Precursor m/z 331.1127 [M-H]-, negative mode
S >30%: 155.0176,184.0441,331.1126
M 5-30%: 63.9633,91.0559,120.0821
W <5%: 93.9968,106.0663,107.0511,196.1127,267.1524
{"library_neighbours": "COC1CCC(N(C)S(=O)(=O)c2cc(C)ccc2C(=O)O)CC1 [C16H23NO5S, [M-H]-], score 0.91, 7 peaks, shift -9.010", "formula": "C17H20N2O3S", "fragments": "184.0441 C8H10NO2S-; 155.0176 C7H7O2S-; 120.0821 C8H10N-; 91.0559 C7H7-; 63.9633 O2S-", "groups": "amide, sulfonamide, benzene ring", "smiles": "Cc1ccc(NC(=O)CN(C)S(=O)(=O)c2cccc(C)c2)cc1", "instrument": "Bruker timsTOF Pro 2", "collision_energy": "20/40/60 eV combined", "ccs": "176.5"}
